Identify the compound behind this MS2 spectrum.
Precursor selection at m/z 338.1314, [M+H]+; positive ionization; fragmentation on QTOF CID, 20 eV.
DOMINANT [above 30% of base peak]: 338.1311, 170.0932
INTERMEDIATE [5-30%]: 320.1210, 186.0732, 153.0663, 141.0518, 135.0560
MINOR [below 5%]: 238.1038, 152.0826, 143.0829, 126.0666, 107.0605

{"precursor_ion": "C16H18F2N3O3+", "neutral_losses": "H2O (water) to 320.1210", "formula": "C16H17F2N3O3", "groups": "amide; benzene ring; pyrazole; aryl fluoride", "smiles": "c1(CC(=O)NC2COCC2Oc2cn[nH]c2)cc(F)c(C)cc1F"}
